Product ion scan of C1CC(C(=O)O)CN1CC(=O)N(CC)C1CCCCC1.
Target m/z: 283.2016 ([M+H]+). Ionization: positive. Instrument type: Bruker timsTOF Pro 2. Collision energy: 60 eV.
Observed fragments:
m/z (Th)	Relative intensity	ion
70.0659	3	C4H8N+
82.0655	8	C5H8N+
83.0498	5	C5H7O+
98.0606	3	C5H8NO+
110.0610	14	C6H8NO+
128.0716	100	C6H10NO2+
Ion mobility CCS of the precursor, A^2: 173.0
